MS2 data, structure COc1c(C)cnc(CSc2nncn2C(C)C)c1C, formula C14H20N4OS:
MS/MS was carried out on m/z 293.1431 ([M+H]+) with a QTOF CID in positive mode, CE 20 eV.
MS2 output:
|Product m/z|Relative|Annotation|
|-----|-----|-----|
|112.0870|10|C5H10N3+|
|150.0915|9|C9H12NO+|
|182.0638|100|C9H12NOS+|
|184.0607|5||
|293.1434|35|C14H21N4OS+|
Ion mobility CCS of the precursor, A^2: 168.7
